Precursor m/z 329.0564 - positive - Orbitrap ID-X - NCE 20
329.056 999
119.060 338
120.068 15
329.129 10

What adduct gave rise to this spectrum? [M+H]+
What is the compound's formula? C14H11F3N2O2S
Annotated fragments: 119.060 C7H7N2+
Rings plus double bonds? 9
Resolved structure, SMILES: O=S(=O)(c1ccc(C(F)(F)F)cc1)N1Cc2cccnc2C1
